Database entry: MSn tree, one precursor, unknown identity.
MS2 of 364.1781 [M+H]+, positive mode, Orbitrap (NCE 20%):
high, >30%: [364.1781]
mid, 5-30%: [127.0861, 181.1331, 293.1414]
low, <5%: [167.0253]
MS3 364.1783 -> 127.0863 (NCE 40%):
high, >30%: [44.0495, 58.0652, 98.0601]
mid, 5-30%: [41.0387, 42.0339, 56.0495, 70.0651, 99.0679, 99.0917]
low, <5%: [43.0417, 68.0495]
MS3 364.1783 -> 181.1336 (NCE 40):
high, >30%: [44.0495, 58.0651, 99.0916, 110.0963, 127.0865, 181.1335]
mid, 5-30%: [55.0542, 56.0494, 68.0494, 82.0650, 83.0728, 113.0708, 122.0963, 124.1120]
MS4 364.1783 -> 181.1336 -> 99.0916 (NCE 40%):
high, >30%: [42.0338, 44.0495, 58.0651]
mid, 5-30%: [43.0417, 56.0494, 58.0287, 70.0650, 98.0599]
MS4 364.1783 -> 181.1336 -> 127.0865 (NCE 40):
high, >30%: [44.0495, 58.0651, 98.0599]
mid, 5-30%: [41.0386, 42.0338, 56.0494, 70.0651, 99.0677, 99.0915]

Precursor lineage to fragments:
C19H27ClN3O2+ -(C13H16ClNO)-> C6H11N2O+
C19H27ClN3O2+ -(C9H10ClNO)-> C10H17N2O+ -(C5H6O)-> C5H11N2+
C19H27ClN3O2+ -(C9H10ClNO)-> C10H17N2O+ -(C4H6)-> C6H11N2O+
Q: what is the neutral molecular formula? C19H26ClN3O2. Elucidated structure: Cc1cc(Cl)c(C(=O)NC2CCN(C3CCN(C)C3=O)CC2)cc1C. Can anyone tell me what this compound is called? 2-chloro-4,5-dimethyl-N-[1-(1-methyl-2-oxopyrrolidin-3-yl)piperidin-4-yl]benzamide.
